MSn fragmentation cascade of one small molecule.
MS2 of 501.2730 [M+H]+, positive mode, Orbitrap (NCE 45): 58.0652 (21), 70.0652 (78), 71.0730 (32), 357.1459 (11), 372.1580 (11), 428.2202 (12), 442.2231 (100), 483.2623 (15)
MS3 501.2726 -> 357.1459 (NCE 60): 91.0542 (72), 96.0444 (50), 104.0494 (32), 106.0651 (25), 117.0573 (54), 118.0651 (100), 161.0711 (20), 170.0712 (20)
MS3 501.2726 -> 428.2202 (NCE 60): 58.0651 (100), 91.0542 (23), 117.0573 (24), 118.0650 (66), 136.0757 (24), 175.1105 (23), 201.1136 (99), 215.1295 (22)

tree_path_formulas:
C27H33N8O2+ -(C7H16N2O)-> C20H17N6O+
C27H33N8O2+ -(C3H7NO)-> C24H26N7O+
Best-fit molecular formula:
C27H32N8O2
Proposed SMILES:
C=CCn1c(=O)c2cnc(Nc3ccc(N4CCN(C)CC4)cc3)nc2n1-c1cccc(C(C)(C)O)n1
